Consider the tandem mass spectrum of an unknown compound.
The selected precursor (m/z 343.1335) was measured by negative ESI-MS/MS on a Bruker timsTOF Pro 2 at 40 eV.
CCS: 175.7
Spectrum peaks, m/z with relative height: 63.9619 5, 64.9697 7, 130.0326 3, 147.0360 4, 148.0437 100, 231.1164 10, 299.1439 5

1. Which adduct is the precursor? [M-H]-
2. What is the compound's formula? C15H24N2O5S
3. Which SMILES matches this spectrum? O=C(O)C1(C(=O)N2CCCC(S(=O)(=O)NC3CCCC3)C2)CC1
